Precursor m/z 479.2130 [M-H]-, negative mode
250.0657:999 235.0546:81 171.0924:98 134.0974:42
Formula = C26H32N4O3S
Precursor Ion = C26H31N4O3S-
Smiles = Cc1cc(C)c(NC(=O)C2CCN(S(=O)(=O)c3c(C)nn(-c4ccccc4)c3C)CC2)c(C)c1
Name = 1-[(3,5-DIMETHYL-1-PHENYL-1H-PYRAZOL-4-YL)SULFONYL]-N-(2,4,6-TRIMETHYLPHENYL)PIPERIDINE-4-CARBOXAMIDE
Instrument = Orbitrap ID-X
Collision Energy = 45% (normalized)
